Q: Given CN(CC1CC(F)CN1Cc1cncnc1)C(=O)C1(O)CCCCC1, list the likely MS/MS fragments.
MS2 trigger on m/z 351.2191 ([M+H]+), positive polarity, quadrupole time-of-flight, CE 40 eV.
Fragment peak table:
{"masses": [194.109,93.045,81.070,131.098,99.081,109.065,95.061,174.103,80.049,225.152,79.054,122.072,96.081,111.092,66.034],
 "heights": [100,31,15,12,11,9,8,6,4,3,3,3,3,2,2],
 "annotation": ["C10H13FN3+","C5H5N2+","C6H9+","C6H12FN2+","C6H11O+","C7H9O+","C5H7N2+","C10H12N3+","C5H6N+","C11H18FN4+","C6H7+","C6H8N3+","C6H10N+","C6H11N2+",""]}
Ion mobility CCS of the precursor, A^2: 181.2
